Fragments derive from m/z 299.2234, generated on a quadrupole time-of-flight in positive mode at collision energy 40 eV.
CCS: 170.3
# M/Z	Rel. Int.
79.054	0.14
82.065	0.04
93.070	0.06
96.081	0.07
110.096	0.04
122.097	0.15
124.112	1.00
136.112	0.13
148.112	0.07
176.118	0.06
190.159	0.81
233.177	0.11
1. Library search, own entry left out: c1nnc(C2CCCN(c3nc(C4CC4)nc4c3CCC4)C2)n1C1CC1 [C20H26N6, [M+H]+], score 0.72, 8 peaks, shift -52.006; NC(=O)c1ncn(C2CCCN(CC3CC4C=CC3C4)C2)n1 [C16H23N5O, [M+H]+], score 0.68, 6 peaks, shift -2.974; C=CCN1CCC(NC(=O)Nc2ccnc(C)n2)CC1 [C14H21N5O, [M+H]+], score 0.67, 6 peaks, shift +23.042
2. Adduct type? [M+H]+
3. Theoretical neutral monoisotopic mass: 298.2157
4. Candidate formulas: C18H26N4 (+1.3 ppm), C15H27FN4O (-2.6 ppm), C12H28F2N4O2 (-6.4 ppm); 6 CHNOPSFCl formulas within 10 ppm
5. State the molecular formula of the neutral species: C18H26N4
6. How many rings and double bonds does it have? 8
7. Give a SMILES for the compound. CN(c1cccnn1)C1CCN(CC2CC3C=CC2C3)CC1
